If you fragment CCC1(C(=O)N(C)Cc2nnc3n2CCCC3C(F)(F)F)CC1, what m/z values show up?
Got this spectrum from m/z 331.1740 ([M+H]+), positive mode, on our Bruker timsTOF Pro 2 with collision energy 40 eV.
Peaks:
331.1744 : 71% = C15H22F3N4O+
288.1326 : 8% = C13H17F3N3O+
205.0820 : 7%
204.0748 : 4% = C8H9F3N3+
192.0747 : 41% = C7H9F3N3+
140.1075 : 3% = C8H14NO+
97.0652 : 100% = C6H9O+
69.0706 : 23% = C5H9+
